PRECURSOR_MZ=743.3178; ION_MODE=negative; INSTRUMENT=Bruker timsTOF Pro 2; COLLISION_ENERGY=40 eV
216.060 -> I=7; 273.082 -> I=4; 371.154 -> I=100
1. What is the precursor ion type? [2M-H]-
2. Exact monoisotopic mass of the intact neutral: 372.1620
3. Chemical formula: C19H24N4O2S
4. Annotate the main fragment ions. 273.082 C13H13N4OS-, 216.060 C11H10N3S-
5. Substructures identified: amide, benzene ring
6. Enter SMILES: c1cccc(C2(c3nnc(NC(=O)CNC(=O)CCC(C)C)s3)CC2)c1
